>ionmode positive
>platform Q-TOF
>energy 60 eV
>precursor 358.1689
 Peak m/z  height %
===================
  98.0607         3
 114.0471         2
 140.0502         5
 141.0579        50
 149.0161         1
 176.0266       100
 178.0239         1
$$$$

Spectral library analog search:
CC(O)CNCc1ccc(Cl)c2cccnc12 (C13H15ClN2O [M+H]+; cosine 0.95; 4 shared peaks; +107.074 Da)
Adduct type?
[M+H]+
Elemental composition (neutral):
C20H24ClN3O
Interpreted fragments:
176.0266 C10H7ClN+; 141.0579 C10H7N+; 140.0502 C10H6N+
Proposed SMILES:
C1CC(C(=O)N2CCCC2)CC1NCc1cc(Cl)cc2cccnc12
Which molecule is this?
(1S,3R)-N-[(6-chloroquinolin-8-yl)methyl]-3-(pyrrolidine-1-carbonyl)cyclopentan-1-amine
